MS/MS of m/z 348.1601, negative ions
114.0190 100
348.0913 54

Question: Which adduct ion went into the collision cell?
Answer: [M+Cl]-
Question: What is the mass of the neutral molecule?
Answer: 313.1903
Question: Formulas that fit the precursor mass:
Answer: C17H23N5O (+1.4 ppm), C14H24FN5O2 (-2.2 ppm), C16H28ClN3O (-4.4 ppm); 8 CHNOPSFCl formulas within 5 ppm
Question: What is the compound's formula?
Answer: C17H23N5O
Question: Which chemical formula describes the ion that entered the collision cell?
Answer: C17H23ClN5O-
Question: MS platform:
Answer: Orbitrap ID-X
Question: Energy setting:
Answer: NCE 15%
